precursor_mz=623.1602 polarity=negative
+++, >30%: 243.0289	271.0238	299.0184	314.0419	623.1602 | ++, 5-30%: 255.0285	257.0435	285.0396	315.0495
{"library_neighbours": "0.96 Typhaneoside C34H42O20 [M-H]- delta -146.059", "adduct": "[M-H]-", "candidate_formulas": "C31H30FN2O9P (+0.3 ppm), C28H32O16 (-2.5 ppm), C22H33ClF4N4O8S (+5.0 ppm); 526 CHNOPSFCl formulas within 5 ppm", "formula": "C28H32O16", "fragments": "315.0495 C16H11O7-, 314.0419 C16H10O7-, 299.0184 C15H7O7-, 271.0238 C14H7O6-, 255.0285 C14H7O5-", "np_class": "Shikimates and Phenylpropanoids / Flavonoids", "groups": "phenol; alcohol; methoxy; glycoside; benzene ring", "smiles": "COc1cc(-c2oc3cc(O)cc(O)c3c(=O)c2OC2OC(CO)C(O)C(O)C2OC2OC(C)C(O)C(O)C2O)ccc1O", "name": "Isorhamnetin 3-neohesperidoside", "reported_from": "Calendula officinalis, Zea mays", "instrument": "Orbitrap ID-X", "collision_energy": "NCE 20/45/60 merged"}
